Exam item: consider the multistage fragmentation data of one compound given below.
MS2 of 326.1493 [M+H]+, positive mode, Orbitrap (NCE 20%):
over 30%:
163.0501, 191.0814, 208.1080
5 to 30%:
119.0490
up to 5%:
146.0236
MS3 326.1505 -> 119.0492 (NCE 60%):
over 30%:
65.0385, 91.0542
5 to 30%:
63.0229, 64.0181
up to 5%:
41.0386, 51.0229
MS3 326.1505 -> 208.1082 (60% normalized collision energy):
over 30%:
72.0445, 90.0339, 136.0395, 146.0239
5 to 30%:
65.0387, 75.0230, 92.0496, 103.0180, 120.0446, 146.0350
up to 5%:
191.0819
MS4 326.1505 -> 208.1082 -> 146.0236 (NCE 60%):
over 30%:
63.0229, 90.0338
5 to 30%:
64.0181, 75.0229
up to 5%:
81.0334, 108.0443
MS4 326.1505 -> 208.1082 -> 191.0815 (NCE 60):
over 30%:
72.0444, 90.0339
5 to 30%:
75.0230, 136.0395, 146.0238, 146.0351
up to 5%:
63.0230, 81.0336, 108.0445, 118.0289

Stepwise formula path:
C18H20N3O3+ -(C10H13N3O2)-> C8H7O+
C18H20N3O3+ -(C8H6O)-> C10H14N3O2+ -(C2H10N2)-> C8H4NO2+
C18H20N3O3+ -(C8H6O)-> C10H14N3O2+ -(H3N)-> C10H11N2O2+
Q: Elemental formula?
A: C18H19N3O3
Q: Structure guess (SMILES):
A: CN(C)C(=O)c1cccc(NC(=O)NC2COc3ccccc32)c1
